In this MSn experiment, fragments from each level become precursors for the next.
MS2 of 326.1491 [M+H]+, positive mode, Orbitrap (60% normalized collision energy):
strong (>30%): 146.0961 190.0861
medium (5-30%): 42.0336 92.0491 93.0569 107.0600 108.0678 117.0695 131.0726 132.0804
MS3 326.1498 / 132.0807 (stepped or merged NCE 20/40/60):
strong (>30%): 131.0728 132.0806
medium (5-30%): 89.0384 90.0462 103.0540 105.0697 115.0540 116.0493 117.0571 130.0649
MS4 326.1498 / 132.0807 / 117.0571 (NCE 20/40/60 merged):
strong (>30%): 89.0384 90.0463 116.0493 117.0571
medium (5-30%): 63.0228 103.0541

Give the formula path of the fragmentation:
C18H20N3O3+, minus C9H10N2O3 gives C9H10N+, minus CH3 gives C8H7N+
1. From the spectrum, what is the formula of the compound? C18H19N3O3
2. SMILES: COC(=O)N1CCc2ccccc2C1C(=O)NCc1ccncc1
